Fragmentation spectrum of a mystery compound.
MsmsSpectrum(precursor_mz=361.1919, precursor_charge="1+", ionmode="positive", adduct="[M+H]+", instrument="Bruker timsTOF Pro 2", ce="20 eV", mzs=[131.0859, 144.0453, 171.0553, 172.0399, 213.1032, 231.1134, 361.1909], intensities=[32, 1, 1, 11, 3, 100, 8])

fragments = 231.1134 C13H15N2O2+; 213.1032 C13H13N2O+; 172.0399 C10H6NO2+; 131.0859 C10H11+
formula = C23H24N2O2
smiles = CCCN(C(=O)c1cc2ccccc2c(=O)[nH]1)C1CCc2ccccc2C1
